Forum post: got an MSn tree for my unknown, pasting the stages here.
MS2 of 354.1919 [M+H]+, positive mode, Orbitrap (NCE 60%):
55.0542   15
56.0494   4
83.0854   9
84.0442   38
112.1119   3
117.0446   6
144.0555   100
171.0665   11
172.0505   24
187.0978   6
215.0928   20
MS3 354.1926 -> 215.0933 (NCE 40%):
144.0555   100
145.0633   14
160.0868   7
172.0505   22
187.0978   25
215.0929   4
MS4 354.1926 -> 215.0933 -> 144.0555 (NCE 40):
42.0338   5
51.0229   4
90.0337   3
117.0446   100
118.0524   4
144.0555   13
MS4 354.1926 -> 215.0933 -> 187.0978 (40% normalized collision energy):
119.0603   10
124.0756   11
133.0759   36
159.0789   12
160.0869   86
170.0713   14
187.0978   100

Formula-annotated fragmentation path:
C19H24N5O2+ -(C8H13NO)-> C11H11N4O+ -(C3H5NO)-> C8H6N3+
C19H24N5O2+ -(C8H13NO)-> C11H11N4O+ -(CO)-> C10H11N4+
{"formula": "C19H23N5O2", "smiles": "O=C(NC1CCN(C2CCCCC2)C1=O)c1ccnc(-c2ncc[nH]2)c1"}
